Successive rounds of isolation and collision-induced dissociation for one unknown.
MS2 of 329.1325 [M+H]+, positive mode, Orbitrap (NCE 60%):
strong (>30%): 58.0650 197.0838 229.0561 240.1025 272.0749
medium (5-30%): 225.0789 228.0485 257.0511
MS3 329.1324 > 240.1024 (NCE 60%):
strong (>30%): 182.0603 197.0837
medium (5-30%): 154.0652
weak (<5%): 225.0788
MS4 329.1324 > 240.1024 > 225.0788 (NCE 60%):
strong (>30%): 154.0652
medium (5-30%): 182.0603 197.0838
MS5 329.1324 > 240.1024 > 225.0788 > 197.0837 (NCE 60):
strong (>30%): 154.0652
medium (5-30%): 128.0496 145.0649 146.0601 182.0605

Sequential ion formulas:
C18H21N2O2S+ -(C3H7NS)-> C15H14NO2+ -(CH3)-> C14H11NO2+ -(CO)-> C13H11NO+
{"formula": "C18H20N2O2S", "smiles": "COc1ccc2nc3ccc(OC)cc3c(SCCCN)c2c1"}
